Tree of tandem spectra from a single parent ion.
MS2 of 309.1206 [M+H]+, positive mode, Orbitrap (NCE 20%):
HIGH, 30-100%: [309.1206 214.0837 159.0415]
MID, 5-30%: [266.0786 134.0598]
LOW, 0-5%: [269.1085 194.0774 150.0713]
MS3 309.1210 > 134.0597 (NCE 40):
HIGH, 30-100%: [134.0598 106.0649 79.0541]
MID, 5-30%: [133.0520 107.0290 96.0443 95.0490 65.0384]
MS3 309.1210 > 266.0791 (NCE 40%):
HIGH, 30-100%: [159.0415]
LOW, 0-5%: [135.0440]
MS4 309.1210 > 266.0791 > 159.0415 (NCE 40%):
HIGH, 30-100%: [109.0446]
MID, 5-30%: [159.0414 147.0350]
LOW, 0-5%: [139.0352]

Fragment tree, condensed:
C16H16F3N2O+ -(C8H8F3N)-> C8H8NO+
C16H16F3N2O+ -(C2H5N)-> C14H11F3NO+ -(C6H5NO)-> C8H6F3+
Formula: C16H15F3N2O
Best-matching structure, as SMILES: FC(F)(F)c1ccccc1CN1CC(Oc2ccncc2)C1
